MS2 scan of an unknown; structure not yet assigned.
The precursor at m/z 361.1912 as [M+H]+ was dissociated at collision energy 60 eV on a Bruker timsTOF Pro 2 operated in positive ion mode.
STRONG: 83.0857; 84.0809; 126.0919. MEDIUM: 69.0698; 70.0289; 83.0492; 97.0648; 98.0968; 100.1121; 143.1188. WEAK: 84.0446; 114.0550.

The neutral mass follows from [M+H]+ as 361.1912 - 1.0073 = 360.1839 Da.
Formula: C15H28N4O4S, +2.2 ppm, RDBE 4 (one of 57 candidates at 10 ppm).
Major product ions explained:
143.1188 C7H15N2O+, loss of C8H14N2O3S
126.0919 C7H12NO+, loss of C8H17N3O3S
100.1121 C6H14N+, loss of C9H15N3O4S
98.0968 C6H12N+, loss of C9H17N3O4S
97.0648 C6H9O+, loss of C9H20N4O3S
84.0809 C5H10N+, loss of C10H19N3O4S; tetrahydropyridinium (piperidine type)
83.0857 C6H11+, loss of C9H18N4O4S
70.0289 C3H4NO+, loss of C12H25N3O3S
69.0698 C5H9+, loss of C10H20N4O4S
Substructure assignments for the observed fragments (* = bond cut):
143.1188 *N(*)C(=O)N1CCC(C)CC1
126.0919 *C(=O)N1CCC(C)CC1
100.1121 *N1CCC(C)CC1
98.0968 *N1CCC(C)CC1
Answer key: 4-{[4-(4-methylpiperidine-1-carbonyl)piperazin-1-yl]sulfonyl}morpholine (C15H28N4O4S); SMILES CC1CCN(C(=O)N2CCN(S(=O)(=O)N3CCOCC3)CC2)CC1
